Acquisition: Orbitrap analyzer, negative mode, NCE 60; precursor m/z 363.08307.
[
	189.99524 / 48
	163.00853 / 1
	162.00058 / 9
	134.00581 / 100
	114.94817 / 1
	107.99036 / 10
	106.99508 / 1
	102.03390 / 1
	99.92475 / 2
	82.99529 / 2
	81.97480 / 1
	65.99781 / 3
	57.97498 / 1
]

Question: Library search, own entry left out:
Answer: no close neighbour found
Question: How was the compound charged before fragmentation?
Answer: [M-H]-
Question: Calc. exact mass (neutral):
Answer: 364.0915
Question: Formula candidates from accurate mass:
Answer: C11H21N6O2PS2 (-0.4 ppm), C25H13FO2 (+1.1 ppm), C11H17ClN6O6 (+1.5 ppm), C10H17N6O7P (+2.0 ppm), C17H20N2O3S2 (-3.3 ppm); 68 CHNOPSFCl formulas within 5 ppm
Question: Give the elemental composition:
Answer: C17H20N2O3S2
Question: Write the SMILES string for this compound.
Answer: CCOC(=O)c1c(-c2ccco2)csc1NC(=S)NC1CCCC1
